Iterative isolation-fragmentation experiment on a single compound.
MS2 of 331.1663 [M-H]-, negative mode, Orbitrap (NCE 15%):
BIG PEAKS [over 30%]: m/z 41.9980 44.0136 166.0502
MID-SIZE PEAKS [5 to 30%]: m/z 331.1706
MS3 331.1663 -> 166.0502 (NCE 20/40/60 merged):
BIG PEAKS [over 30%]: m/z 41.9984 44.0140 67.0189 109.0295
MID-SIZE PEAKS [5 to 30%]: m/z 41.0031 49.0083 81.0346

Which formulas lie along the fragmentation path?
C18H23N2O4- -(C10H15NO)-> C8H8NO3-
formula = C18H24N2O4
smiles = CCCCOc1ccc(NC(=O)NCCC(O)c2ccoc2)cc1
